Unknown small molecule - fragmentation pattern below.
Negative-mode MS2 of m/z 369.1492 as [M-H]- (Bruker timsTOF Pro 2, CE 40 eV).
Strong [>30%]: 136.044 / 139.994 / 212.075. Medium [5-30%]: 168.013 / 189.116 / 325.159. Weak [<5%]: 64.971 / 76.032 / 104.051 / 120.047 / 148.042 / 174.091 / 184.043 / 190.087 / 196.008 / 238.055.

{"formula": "C17H26N2O5S", "smiles": "O=C(O)C(NC(=O)c1ccc(S(=O)(=O)N(CC)CC)cc1)C(C)(C)C"}
